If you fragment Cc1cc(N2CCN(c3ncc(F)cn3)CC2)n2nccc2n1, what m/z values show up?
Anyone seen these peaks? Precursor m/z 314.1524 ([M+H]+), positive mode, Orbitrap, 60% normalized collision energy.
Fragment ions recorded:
- Big peaks [over 30%]: 166.0771 [C8H9FN3+]
- Mid-size peaks [5 to 30%]: 96.0440 115.0298 124.0301 [C5H3FN3+] 140.0615 [C6H7FN3+] 148.0865 [C8H10N3+] 151.0536 175.0976 [C9H11N4+]
